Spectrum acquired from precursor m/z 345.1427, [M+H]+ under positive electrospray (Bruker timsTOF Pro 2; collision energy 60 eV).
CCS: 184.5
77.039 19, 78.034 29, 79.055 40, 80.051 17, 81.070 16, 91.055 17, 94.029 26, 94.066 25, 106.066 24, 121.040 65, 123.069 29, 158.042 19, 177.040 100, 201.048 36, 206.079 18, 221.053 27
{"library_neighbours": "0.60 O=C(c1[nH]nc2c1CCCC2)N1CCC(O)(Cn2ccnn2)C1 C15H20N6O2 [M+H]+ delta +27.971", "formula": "C16H19F3N2O3", "fragments": "177.040 C7H6F3NO+, 121.040 C6H5N2O+, 79.055 C6H7+", "smiles": "O=C(NC1CCOC12CCCC2)c1ccnc(OCC(F)(F)F)c1"}
